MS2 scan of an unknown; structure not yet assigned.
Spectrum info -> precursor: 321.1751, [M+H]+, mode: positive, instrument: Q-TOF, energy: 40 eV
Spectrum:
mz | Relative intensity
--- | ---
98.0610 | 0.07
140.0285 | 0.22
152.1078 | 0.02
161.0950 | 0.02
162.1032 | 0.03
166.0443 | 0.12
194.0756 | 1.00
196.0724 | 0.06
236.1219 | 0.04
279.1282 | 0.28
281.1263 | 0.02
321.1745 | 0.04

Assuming [M+H]+, subtracting the adduct gives 321.1751 - 1.0073 = 320.1678 Da for the neutral.
Tolerance 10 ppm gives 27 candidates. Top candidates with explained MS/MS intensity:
C13H25FN4O2S -1.3 ppm, 96%
C16H24N4OS +2.3 ppm, 96%
C14H29N2O2PS -2.8 ppm, 94%
C15H29ClN2OS -3.4 ppm, 94%
C16H21FN4O2 +9.3 ppm, 96%
Fragment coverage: C16H24N4OS equals C16H21FN4O2. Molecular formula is C16H24N4OS (+2.3 ppm, RDBE 7).
Candidate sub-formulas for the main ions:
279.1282 C13H19N4OS+, loss of propene (C3H6)
194.0756 C9H12N3S+, loss of C7H13NO
166.0443 C7H8N3S+, loss of C9H17NO
140.0285 C5H6N3S+, loss of C11H19NO
98.0610 C5H8NO+, loss of C11H17N3S
Identified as C1CCC(N2CCCC2=O)CN1c1ccc(SC(C)C)nn1 (molecular formula C16H24N4OS).
